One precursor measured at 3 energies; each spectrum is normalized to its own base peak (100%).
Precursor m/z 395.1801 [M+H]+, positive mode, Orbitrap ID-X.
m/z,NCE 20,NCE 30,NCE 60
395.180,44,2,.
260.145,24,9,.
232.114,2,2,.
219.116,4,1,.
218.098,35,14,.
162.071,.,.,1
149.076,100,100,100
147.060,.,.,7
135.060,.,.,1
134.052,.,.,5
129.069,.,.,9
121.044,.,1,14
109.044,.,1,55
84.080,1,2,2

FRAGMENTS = 260.145 C16H19FNO+; 218.098 C13H13FNO+; 149.076 C10H10F+; 121.044 C8H6F+; 109.044 C7H6F+
FORMULA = C20H27FN2O3S
SMILES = O=C(N1CCC(N2CCS(=O)(=O)CC2)CC1)C1(c2cccc(F)c2)CCC1
